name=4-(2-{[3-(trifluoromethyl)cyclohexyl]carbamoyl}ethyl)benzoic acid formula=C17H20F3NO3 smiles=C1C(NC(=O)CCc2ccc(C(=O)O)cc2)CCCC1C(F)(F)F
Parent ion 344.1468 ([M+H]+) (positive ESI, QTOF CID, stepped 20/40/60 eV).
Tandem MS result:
77.039 [0.03]
91.055 [0.06]
103.055 [0.10]
105.070 [0.14]
107.050 [0.06]
109.045 [0.04]
111.061 [0.06]
131.049 [0.26]
131.066 [0.04]
135.044 [0.10]
149.060 [0.18]
168.100 [0.03]
176.071 [0.26]
194.082 [0.06]
326.137 [0.16]
344.148 [1.00]
CCS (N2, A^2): 181.4
